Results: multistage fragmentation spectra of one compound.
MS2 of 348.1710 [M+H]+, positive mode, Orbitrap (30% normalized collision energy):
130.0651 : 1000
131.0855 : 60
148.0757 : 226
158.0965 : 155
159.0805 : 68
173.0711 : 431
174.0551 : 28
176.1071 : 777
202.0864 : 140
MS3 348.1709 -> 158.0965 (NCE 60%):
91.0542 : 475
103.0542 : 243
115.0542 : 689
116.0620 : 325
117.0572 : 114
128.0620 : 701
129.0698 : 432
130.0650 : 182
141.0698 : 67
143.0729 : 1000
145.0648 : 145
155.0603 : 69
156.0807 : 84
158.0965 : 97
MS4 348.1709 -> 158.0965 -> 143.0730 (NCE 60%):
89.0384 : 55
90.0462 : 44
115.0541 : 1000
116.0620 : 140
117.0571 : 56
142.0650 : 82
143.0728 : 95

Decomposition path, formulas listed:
C21H22N3O2+ -(C10H10N2O2)-> C11H12N+ -(CH3)-> C10H9N+
Give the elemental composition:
C21H21N3O2
Can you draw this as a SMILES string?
O=C(NCc1cccc2cc[nH]c12)N1CCC2(C1)OCc1ccccc12
